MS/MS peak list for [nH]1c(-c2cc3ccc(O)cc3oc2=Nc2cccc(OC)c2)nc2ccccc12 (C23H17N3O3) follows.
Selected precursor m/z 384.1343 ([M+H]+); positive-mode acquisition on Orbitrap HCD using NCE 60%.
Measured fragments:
250.0738 34
251.0808 46
260.0809 31
352.1079 100
368.1031 46
